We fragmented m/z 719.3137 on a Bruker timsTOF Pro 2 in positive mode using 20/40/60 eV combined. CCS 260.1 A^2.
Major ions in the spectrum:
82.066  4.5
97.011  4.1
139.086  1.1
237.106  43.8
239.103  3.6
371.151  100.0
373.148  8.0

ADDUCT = [2M+Na]+
FORMULA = C17H24N4O2S
SMILES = CC(C)c1nc(C2CCCN2CC(=O)N(C)Cc2ccsc2)no1
